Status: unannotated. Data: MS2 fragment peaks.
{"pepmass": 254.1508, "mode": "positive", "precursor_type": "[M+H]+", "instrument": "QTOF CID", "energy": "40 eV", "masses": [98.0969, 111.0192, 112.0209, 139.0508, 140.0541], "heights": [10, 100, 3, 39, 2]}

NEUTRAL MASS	253.1426
PRECURSOR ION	C12H20N3O3+
FRAGMENTS	139.0508 C6H7N2O2+, 111.0192 C4H3N2O2+, 98.0969 C6H12N+
FORMULA	C12H19N3O3
RDBE	5
GROUPS	amide, alcohol, pyrazole
NAME	5-ethoxy-N-[(1R,2R)-2-hydroxycyclopentyl]-N-methyl-1H-pyrazole-3-carboxamide
SMILES	CCOc1cc(C(=O)N(C)C2CCCC2O)n[nH]1
